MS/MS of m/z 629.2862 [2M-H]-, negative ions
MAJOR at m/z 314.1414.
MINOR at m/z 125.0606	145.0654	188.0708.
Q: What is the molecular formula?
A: C18H21NO4
Q: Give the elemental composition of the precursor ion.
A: C36H41N2O8-
Q: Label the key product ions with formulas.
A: 314.1414 C18H20NO4-; 188.0708 C11H10NO2-; 125.0606 C7H9O2-
Q: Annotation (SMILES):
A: CCc1ccc2occ(C(=O)NC3CCC(C(=O)O)CC3)c2c1
Q: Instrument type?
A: Bruker timsTOF Pro 2
Q: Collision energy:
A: 40 eV
Q: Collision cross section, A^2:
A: 270.8
